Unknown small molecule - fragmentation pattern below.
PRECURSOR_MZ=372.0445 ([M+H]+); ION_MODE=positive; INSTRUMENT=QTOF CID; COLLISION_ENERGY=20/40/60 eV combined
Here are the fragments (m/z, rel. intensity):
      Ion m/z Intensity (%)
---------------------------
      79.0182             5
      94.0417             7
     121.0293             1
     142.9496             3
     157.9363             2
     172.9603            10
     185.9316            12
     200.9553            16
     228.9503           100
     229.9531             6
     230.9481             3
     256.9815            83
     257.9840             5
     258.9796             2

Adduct [M+H]+ -> M = 372.0445 - 1.0073 = 371.0372 Da
Allowing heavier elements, C15H18BrNO5 fits at +1.0 ppm (RDBE 7).
Formulas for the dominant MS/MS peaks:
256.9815 C10H10BrO3+, loss of C5H9NO2
228.9503 C8H6BrO3+, loss of C7H13NO2
200.9553 C7H6BrO2+, loss of C8H13NO3
172.9603 C6H6BrO+, loss of C9H13NO4
79.0182 C5H3O+, loss of C10H16BrNO4
The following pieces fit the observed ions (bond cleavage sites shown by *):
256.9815 *C(=O)c1cc(Br)c(OCC)c(OC)c1
228.9503 *Oc1c(Br)cc(C(*)=O)cc1OC
200.9553 *Oc1c(Br)cc(*)cc1OC
Taken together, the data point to 2-[1-(3-bromo-4-ethoxy-5-methoxyphenyl)-N-cyclopropylformamido]acetic acid (C15H18BrNO5; CCOc1c(Br)cc(C(=O)N(CC(=O)O)C2CC2)cc1OC).
